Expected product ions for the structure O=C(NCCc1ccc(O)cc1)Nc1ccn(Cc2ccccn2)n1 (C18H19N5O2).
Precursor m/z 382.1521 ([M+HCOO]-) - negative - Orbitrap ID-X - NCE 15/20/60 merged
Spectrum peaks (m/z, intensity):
# mass Intensity
41.9983 117
44.9978 486
59.0249 31
81.0332 75
94.0411 59
106.0426 41
119.0502 67
136.0764 272
162.0554 41
173.0827 28
336.1463 1000
